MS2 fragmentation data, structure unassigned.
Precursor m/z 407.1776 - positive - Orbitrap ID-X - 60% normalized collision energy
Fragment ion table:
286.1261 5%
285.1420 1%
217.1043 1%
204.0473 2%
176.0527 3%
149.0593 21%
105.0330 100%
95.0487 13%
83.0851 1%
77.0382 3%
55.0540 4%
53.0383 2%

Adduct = [M+H]+
Formula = C24H26N2O2S
Groups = alcohol; benzene ring; thiazole
Smiles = O=C(N=c1scc(-c2ccc(C3CCCCC3)cc2)n1CCO)c1ccccc1
